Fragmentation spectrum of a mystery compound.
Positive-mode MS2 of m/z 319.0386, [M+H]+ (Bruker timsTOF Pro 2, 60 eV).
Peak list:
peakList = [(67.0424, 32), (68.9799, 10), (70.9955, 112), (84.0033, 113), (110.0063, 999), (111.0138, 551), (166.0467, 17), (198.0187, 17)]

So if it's [M+H]+, the molecule itself is 319.0386 - 1.0073 = 318.0313 Da.
Q: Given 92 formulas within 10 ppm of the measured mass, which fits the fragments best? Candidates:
C10H6F4N6S +0.8 ppm, 100%
C14H10N2O5S +0.9 ppm, 100%
C12H12F2N2O2S2 +1.6 ppm, 100%
C7H7F5N6OS -2.8 ppm, 100%
C9H11ClN6O3S +3.6 ppm, 100%
Coverage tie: C12H12F2N2O2S2 and C10H6F4N6S. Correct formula C12H12F2N2O2S2, mass error +1.6 ppm, RDBE 7.
Fragments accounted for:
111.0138 C5H5NS+, loss of C7H8F2NO2S
110.0063 C5H4NS+, loss of C7H9F2NO2S
Which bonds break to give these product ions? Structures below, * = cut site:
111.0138 *Cc1csc(C*)n1
110.0063 *Cc1csc(C*)n1
Top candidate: 2,6-difluoro-N-{[2-(methanesulfonylmethyl)-1,3-thiazol-4-yl]methyl}aniline, C12H12F2N2O2S2, SMILES CS(=O)(=O)Cc1nc(CNc2c(F)cccc2F)cs1
